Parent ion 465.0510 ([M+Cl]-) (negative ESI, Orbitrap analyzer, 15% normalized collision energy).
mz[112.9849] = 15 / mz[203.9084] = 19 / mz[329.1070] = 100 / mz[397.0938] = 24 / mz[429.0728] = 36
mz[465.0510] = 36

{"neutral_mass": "430.0821", "formula": "C21H19FN2O3S2", "neutral_losses": "ClH (hydrogen chloride) to 429.0728", "smiles": "O=C(Cc1ccc(F)cc1)Nc1ccc2c(c1)N(S(=O)(=O)c1cccs1)CCC2"}
